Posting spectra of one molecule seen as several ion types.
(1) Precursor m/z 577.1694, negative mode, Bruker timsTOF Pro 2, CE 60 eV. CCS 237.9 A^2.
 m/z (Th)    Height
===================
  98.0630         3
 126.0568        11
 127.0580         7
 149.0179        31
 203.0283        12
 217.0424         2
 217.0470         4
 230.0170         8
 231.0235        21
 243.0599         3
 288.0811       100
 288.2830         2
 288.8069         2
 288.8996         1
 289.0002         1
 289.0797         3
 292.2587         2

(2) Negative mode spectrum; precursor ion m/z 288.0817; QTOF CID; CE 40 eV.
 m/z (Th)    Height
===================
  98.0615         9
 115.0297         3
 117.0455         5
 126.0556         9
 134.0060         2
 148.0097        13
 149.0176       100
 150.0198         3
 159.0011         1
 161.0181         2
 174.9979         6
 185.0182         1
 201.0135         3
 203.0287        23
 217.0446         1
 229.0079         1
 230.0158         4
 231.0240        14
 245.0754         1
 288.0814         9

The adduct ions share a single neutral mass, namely 289.0883 from 577.1694 as [2M-H]-, 289.0890 from 288.0817 as [M-H]-.
Formula: C14H15N3O2S
Fragments: from the [M-H]- precursor, 231.0240 C11H7N2O2S-, 203.0287 C10H7N2OS-, 149.0176 C7H5N2S-, 148.0097 C7H4N2S-, 126.0556 C6H8NO2-
Smiles: CCN1CC(C(=O)Nc2ccc3scnc3c2)CC1=O
